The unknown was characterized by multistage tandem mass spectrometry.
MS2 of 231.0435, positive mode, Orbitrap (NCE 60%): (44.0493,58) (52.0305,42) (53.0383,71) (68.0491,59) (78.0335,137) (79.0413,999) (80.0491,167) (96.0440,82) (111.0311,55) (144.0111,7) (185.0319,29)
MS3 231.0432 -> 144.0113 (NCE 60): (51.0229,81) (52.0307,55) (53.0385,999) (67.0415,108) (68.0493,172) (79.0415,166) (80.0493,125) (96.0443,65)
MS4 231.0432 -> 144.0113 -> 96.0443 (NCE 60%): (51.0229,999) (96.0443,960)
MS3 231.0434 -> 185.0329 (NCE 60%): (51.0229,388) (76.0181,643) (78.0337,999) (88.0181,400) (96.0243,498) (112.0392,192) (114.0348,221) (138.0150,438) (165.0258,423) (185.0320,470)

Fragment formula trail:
C8H11N2O4S+ -(C3H5NO2)-> C5H6NO2S+ -(OS)-> C5H6NO+
Adduct	[M+H]+
Formula	C8H10N2O4S
Smiles	CN(CC(=O)O)S(=O)(=O)c1cccnc1
